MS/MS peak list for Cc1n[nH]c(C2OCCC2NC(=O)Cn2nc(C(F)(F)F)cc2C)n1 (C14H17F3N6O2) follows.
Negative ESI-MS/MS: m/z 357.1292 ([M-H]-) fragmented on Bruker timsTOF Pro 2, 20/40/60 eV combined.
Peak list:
strong (over 30%): 357.1297; 167.0942. medium (5 to 30%): 189.0280; 137.0832; 112.0517. weak (up to 5%): 193.0733; 122.0726; 119.0249; 96.0568; 82.0412.
Collision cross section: 177.9
